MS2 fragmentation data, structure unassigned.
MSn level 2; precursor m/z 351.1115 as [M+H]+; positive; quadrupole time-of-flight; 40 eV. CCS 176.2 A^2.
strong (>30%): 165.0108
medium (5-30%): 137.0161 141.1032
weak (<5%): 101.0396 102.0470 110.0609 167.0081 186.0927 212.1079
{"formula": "C17H19ClN2O4", "groups": "carboxylic acid, amide, tertiary amine, benzene ring, piperidine, furan, aryl chloride", "smiles": "CNC(=O)C1CCC(C(=O)O)N(Cc2c(Cl)oc3ccccc23)C1", "name": "(2S,5S)-1-[(2-chloro-1-benzofuran-3-yl)methyl]-5-(methylcarbamoyl)piperidine-2-carboxylic acid"}
